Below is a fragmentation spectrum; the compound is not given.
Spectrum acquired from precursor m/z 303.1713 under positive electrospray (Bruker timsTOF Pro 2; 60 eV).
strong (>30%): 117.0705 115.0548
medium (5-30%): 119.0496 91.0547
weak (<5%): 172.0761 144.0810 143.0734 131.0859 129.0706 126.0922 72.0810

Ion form [M+H]+; neutral M computed as 303.1713 - 1.0073 = 302.1640.
Entry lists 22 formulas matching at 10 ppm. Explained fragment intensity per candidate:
C17H22N2O3 +3.2 ppm, 100%
C15H19FN6 -5.0 ppm, 89%
C11H23N6O2P +6.7 ppm, 81%
m/z 126.0922 cannot arise from C15H19FN6, but from C17H22N2O3 it is readily C7H12NO+.
Result: C17H22N2O3 explains the most MS/MS signal at +3.2 ppm, RDBE 8.
Main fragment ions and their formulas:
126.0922 C7H12NO+, loss of C10H11NO2
91.0547 C7H7+, loss of C10H16N2O3
72.0810 C4H10N+, loss of C13H13NO3
Identified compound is N-(1-hydroxypropan-2-yl)-N-methyl-3-[5-(4-methylphenyl)-1,3-oxazol-2-yl]propanamide; C17H22N2O3; Cc1ccc(-c2cnc(CCC(=O)N(C)C(C)CO)o2)cc1
